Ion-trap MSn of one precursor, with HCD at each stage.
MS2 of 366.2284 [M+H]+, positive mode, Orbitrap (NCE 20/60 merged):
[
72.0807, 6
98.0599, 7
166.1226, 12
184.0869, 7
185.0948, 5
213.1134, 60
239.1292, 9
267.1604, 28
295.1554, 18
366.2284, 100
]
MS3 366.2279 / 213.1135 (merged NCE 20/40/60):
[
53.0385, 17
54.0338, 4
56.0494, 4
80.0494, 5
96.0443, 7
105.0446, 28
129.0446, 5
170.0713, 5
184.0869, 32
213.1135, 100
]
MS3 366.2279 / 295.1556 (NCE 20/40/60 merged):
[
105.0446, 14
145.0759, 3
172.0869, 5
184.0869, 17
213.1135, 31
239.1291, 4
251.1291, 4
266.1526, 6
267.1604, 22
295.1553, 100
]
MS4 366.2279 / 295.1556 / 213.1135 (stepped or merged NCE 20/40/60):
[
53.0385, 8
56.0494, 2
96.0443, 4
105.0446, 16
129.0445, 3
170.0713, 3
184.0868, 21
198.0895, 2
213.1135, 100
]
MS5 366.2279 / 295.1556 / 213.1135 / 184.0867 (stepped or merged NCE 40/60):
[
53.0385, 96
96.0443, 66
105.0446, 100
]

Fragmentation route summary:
C21H28N5O+, minus C9H15NO gives C12H13N4+
C21H28N5O+, minus C4H9N gives C17H19N4O+, minus C5H6O gives C12H13N4+, minus CH3N gives C11H10N3+
1. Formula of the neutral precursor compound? C21H27N5O
2. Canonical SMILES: c1(N2CCC(C(=O)N3CCCC3)CC2)cc(CC)nc(-c2ccccn2)n1
